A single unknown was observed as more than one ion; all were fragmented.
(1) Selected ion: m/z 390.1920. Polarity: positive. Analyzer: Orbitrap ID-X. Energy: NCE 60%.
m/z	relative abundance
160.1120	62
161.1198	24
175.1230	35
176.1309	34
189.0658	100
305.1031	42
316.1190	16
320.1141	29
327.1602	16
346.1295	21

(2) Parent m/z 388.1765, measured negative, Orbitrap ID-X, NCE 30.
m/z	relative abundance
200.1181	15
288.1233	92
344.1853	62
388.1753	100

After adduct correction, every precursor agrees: 389.1847 from 390.1920 as [M+H]+, 389.1838 from 388.1765 as [M-H]-.
{"formula": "C22H23N5O2", "fragments": "from the [M-H]- precursor, 344.1853 C21H22N5-; 288.1233 C17H14N5-", "smiles": "O=C(O)c1cccc(Nc2ccnc(Nc3ccc(N4CCCCC4)cc3)n2)c1"}
